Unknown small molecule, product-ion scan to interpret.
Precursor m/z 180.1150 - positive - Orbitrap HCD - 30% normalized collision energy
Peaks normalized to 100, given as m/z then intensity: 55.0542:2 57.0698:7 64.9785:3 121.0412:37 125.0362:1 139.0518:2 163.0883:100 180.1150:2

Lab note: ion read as [M+H]+, so M = 180.1150 - 1.0073 = 179.1077 Da.
Accurate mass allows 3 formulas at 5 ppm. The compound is C7H18NO2P (+1.2 ppm, 0 rings plus double bonds).
Breaking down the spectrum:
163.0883 C7H16O2P+, loss of ammonia (H3N)
121.0412 C4H10O2P+, loss of C3H9N
64.9785 H2O2P+, loss of C7H17N
57.0698 C4H9+, loss of C3H10NO2P; butyl cation
Give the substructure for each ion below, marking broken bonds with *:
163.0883 *CCCP(=O)(O)CCCC
121.0412 *P(=O)(O)CCCC
57.0698 *CCCC
Result: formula C7H18NO2P, SMILES O=P(O)(CCCC)CCCN
How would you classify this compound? Organophosphorus compounds
